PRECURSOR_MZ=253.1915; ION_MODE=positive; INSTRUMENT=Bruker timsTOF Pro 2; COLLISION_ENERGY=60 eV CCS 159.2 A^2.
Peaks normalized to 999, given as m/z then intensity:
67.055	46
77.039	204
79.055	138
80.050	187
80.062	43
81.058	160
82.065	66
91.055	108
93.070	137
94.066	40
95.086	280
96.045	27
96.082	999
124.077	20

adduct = [M+H]+
neutral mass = 252.1838
formula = C14H24N2O2
rdbe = 4
smiles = C(C(N)=O)C1(O)CCCN(CC2=CCCCC2)C1
